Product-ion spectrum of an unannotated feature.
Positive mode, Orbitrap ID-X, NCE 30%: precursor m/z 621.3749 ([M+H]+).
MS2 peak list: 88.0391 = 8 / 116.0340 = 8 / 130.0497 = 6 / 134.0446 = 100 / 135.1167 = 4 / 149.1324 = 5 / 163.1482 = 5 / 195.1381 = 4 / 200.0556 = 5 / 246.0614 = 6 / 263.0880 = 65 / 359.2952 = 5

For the [M+H]+ case the neutral comes to 621.3749 - 1.0073 = 620.3676 Da.
Mass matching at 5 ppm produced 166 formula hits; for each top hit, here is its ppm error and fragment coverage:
C28H49N10O4P +0.1 ppm, 100%
C33H52N2O9 +0.6 ppm, 100%
C26H52N8O7S -0.6 ppm, 100%
Parsimony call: C33H52N2O9 (+0.6 ppm, RDBE 9) beats C28H49N10O4P, which covers the fragments equally but needs more heteroatom kinds.
Reading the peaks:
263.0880 C9H15N2O7+, loss of C24H38O2
246.0614 C9H12NO7+, loss of C24H41NO2
200.0556 C8H10NO5+, loss of C25H43NO4
163.1482 C12H19+, loss of C21H34N2O9
149.1324 C11H17+, loss of C22H36N2O9
134.0446 C4H8NO4+, loss of C29H45NO5
130.0497 C5H8NO3+, loss of C28H45NO6
116.0340 C4H6NO3+, loss of C29H47NO6
88.0391 C3H6NO2+, loss of C30H47NO7
Fragment-to-structure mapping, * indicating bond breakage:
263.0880 *OC(=O)C(CC(=O)O)NC(=O)CCC(N)C(=O)O
246.0614 *OC(=O)C(CC(=O)O)NC(=O)CCC(*)C(=O)O
200.0556 *C(CC(=O)O)NC(=O)CCC(*)C(=O)O
134.0446 *NC(CC(=O)O)C(=O)O*
Matched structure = GSTO-IN-2, C33H52N2O9, CC(CCC(=O)O)C1CCC2C3CCC4CC(OC(=O)C(CC(=O)O)NC(=O)CCC(N)C(=O)O)CCC4(C)C3CCC12C
